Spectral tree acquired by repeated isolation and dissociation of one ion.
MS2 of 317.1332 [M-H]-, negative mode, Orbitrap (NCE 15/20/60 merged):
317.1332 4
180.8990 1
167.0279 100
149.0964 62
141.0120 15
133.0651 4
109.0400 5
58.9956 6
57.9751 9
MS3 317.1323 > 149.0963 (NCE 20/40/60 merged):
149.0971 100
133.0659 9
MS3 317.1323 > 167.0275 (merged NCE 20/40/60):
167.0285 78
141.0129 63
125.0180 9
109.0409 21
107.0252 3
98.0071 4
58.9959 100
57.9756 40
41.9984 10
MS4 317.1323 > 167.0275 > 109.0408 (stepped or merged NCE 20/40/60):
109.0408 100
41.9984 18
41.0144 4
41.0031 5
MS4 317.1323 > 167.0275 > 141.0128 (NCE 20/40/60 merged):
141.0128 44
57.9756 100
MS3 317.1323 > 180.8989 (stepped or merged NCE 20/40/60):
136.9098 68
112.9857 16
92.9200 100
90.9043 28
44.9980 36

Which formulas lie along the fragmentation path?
C17H21N2O2S- -(C7H8N2OS)-> C10H13O-
C17H21N2O2S- -(C10H14O)-> C7H7N2OS- -(C2H2S)-> C5H5N2O-
C17H21N2O2S- -(C10H14O)-> C7H7N2OS- -(C2H2)-> C5H5N2OS-
1. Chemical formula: C17H22N2O2S
2. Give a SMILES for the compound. Cc1cc(=O)nc(SCCOc2ccc(C(C)(C)C)cc2)[nH]1
